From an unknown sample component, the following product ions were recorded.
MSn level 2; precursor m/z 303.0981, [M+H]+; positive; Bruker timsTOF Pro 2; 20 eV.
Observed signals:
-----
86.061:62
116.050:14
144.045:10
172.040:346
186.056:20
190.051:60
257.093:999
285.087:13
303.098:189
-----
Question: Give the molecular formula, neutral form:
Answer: C15H14N2O5
Question: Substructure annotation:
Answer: carboxylic acid; amide; benzene ring; morpholine
Question: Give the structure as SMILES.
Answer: O=C(O)C1COCCN1C(=O)c1coc(-c2ccccc2)n1
